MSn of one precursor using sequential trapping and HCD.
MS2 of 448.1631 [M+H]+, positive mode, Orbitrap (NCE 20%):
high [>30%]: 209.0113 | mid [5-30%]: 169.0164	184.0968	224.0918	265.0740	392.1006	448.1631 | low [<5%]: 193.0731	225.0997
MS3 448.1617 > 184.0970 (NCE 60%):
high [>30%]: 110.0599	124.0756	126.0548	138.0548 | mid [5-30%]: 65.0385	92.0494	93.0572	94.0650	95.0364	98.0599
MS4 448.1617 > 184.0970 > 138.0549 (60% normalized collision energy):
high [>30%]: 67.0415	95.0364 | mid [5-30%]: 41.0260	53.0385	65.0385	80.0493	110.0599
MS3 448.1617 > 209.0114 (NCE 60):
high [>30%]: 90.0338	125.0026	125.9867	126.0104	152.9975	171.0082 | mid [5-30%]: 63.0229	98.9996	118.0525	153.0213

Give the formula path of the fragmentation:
C22H27ClN3O5+ -(C13H13ClN2O2)-> C9H14NO3+ -(C2H6O)-> C7H8NO2+
C22H27ClN3O5+ -(C13H21NO3)-> C9H6ClN2O2+
formula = C22H26ClN3O5
smiles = Clc1ccc2c(c1)c(=O)n(C(C)(C)C)n2CC(=O)Nc1cc(OC)c(OC)c(OC)c1
